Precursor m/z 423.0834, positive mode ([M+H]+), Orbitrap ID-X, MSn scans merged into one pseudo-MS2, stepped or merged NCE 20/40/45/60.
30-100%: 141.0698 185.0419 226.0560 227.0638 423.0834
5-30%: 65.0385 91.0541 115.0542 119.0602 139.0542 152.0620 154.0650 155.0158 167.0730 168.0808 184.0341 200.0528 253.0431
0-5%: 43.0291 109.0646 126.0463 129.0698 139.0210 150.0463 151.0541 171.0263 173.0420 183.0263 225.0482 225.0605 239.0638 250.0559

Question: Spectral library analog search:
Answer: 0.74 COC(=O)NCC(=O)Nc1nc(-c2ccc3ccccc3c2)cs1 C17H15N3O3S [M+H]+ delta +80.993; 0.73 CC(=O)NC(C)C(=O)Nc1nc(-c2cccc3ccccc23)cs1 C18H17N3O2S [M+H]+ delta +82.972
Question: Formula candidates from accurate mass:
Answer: C11H23N2O11PS (+0.3 ppm), C22H18N2O3S2 (+0.6 ppm), C11H20F5O9P (-0.9 ppm), C20H19ClO8 (-1.7 ppm), C16H15ClN6O6 (+4.7 ppm); 150 CHNOPSFCl formulas within 5 ppm
Question: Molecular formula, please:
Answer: C22H18N2O3S2
Question: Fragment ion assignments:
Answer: 253.0431 C14H9N2OS+; 227.0638 C13H11N2S+; 155.0158 C7H7O2S+; 91.0541 C7H7+
Question: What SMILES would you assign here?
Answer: Cc1ccc(S(=O)(=O)CC(=O)Nc2nc(-c3ccc4ccccc4c3)cs2)cc1
